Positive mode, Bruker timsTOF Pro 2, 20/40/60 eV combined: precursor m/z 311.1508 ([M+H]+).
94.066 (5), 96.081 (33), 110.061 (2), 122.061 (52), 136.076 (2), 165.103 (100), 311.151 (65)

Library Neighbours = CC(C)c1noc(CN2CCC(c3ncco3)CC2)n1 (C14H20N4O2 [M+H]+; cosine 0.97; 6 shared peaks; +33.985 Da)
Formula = C17H18N4O2
Fragments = 165.103 C9H13N2O+; 122.061 C7H8NO+; 96.081 C6H10N+
Groups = tertiary amine, benzene ring, piperidine, pyrimidine
Smiles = C1CC(c2ncco2)CCN1Cc1nc2ccccc2c(=O)[nH]1
